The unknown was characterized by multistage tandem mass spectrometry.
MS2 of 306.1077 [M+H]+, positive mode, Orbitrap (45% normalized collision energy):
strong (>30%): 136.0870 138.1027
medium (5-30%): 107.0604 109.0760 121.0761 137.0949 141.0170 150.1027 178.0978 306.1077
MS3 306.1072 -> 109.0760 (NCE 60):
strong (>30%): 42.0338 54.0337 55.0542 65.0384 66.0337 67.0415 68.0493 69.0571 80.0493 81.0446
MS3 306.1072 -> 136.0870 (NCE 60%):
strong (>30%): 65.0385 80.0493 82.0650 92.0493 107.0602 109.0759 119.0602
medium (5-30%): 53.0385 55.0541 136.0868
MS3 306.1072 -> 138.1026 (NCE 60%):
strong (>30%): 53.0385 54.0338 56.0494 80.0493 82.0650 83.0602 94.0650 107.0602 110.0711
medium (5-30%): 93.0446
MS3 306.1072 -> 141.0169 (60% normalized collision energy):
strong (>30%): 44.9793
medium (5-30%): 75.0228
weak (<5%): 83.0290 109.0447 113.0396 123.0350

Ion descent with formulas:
C15H17FN3OS+ -(C9H8FNOS)-> C6H9N2+
C15H17FN3OS+ -(C8H7FOS)-> C7H10N3+
C15H17FN3OS+ -(C8H5FOS)-> C7H12N3+
C15H17FN3OS+ -(C8H11N3O)-> C7H6FS+
formula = C15H16FN3OS
smiles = Cn1nc2c(c1NC(=O)CSc1ccc(F)cc1)CCC2
